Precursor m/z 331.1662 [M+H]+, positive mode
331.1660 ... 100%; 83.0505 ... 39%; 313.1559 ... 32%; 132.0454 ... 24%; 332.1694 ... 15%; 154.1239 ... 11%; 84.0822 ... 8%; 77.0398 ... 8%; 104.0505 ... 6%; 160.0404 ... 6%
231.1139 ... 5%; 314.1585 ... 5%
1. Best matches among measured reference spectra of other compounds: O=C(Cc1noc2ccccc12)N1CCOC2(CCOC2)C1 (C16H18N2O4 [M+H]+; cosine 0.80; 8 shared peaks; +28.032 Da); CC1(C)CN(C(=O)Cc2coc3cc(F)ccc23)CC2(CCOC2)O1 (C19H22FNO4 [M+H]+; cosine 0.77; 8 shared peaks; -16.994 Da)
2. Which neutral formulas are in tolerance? C19H18N6 (-1.1 ppm), C18H22N2O4 (+2.9 ppm), C11H27FN4O2S2 (+9.0 ppm), C12H27ClN2O6 (+9.6 ppm); 47 CHNOPSFCl formulas within 10 ppm
3. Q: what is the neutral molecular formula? C18H22N2O4
4. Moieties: amide; benzene ring; morpholine
5. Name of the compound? 2-(1,2-benzoxazol-3-yl)-1-{7,7-dimethyl-2,6-dioxa-9-azaspiro[4.5]decan-9-yl}ethan-1-one
6. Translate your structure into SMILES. CC1(C)CN(C(=O)Cc2noc3ccccc23)CC2(CCOC2)O1
7. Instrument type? Bruker timsTOF Pro 2
8. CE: 20/40/60 eV combined
9. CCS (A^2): 177.9
